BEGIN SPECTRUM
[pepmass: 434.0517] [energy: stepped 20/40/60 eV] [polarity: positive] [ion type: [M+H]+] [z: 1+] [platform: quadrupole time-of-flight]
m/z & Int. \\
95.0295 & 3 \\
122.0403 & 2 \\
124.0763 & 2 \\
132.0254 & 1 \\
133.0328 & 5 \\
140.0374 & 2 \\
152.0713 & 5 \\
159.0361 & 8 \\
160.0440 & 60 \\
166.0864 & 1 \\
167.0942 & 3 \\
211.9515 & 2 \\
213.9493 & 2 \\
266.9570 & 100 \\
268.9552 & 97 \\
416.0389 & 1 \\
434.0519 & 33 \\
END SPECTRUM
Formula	C19H17BrFN3O3
Smiles	COc1cc(C)c(NC(=O)c2nn(-c3ccccc3F)cc2Br)cc1OC
